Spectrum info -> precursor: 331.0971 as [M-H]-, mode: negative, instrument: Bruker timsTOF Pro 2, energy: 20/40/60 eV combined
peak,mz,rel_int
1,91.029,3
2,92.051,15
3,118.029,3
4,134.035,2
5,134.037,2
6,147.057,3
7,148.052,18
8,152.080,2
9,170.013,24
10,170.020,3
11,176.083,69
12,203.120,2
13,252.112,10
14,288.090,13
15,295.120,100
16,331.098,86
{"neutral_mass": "332.1040", "precursor_ion": "C16H16ClN4O2-", "fragments": "295.120 C16H15N4O2-, 176.083 C9H10N3O-, 170.013 C6H5ClN3O-, 148.052 C7H6N3O-, 92.051 C6H6N-", "neutral_losses": "ClH (hydrogen chloride) to 295.120", "formula": "C16H17ClN4O2", "rdbe": "10", "groups": "amide; benzene ring; piperidine; aryl chloride", "smiles": "O=C(Nc1ccccc1)C1CCN(c2cn[nH]c(=O)c2Cl)CC1"}
